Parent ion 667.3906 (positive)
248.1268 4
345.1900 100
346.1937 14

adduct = [2M+Na]+
formula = C16H26N4O3
smiles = Cn1cnnc1CC1(O)CCCN(C(=O)COC2CCCC2)C1
instrument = Bruker timsTOF Pro 2
collision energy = 40 eV
ccs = 251.8
